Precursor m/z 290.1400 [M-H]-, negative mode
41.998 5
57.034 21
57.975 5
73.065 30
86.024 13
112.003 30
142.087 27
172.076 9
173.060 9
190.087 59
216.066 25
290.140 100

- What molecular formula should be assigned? C16H21NO4
- Major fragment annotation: 190.087 C11H12NO2-; 112.003 C4H2NO3-; 73.065 C4H9O-
- Motif-indicating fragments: 41.998 = cyanate
- SMILES: CC(C)(C)OC(=O)N1CC(c2ccccc2)CC1C(=O)O
- Which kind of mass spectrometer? Orbitrap ID-X
- Collision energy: NCE 20/30/60 merged
